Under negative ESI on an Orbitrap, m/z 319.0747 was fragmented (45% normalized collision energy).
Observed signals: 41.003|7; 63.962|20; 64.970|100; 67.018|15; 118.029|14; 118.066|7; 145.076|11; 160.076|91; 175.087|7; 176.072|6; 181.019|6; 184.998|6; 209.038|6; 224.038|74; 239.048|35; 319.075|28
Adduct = [M-H]-
Formula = C15H16N2O4S
Groups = amide; sulfonamide; benzene ring; furan
Smiles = CC(=O)N1CCc2cc(S(=O)(=O)NCc3ccco3)ccc21
